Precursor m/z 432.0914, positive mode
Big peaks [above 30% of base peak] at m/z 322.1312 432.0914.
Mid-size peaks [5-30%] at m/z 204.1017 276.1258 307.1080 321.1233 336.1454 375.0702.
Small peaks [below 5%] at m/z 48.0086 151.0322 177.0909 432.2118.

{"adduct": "[M+H]+", "neutral_mass": "431.0845", "formula": "C20H22BrN3O3", "precursor_ion": "C20H23BrN3O3+", "fragments": "336.1454 C20H20N2O3+, 322.1312 C19H18N2O3+, 321.1233 C19H17N2O3+", "rdbe": "11", "smiles": "CNC(=O)N1N=C(c2ccc(Br)cc2)c2cc(OC)c(OC)cc2CC1C", "instrument": "Orbitrap ID-X", "collision_energy": "NCE 20%"}
